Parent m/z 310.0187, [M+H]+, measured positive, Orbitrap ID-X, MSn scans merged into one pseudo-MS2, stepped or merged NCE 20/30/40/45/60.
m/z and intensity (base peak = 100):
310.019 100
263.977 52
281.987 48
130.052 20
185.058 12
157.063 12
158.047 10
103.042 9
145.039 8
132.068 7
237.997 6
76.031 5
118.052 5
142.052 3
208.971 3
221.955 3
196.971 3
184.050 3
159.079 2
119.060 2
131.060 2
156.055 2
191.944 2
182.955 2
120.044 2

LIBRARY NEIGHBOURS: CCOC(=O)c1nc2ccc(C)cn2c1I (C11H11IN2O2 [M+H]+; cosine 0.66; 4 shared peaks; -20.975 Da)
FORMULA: C12H12BrN3O2
FRAGMENTS: 281.987 C10H9BrN3O2+; 263.977 C10H7BrN3O+; 237.997 C9H9BrN3+; 185.058 C10H7N3O+; 157.063 C9H7N3+
NEUTRAL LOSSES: C2H4 (ethylene) to 281.987, C2H6O (ethanol) to 263.977
SMILES: O(CC)C(=O)c1cnn(-c2cccc(Br)c2)c1N
NAME: ethyl 5-amino-1-(3-bromophenyl)-1H-pyrazole-4-carboxylate
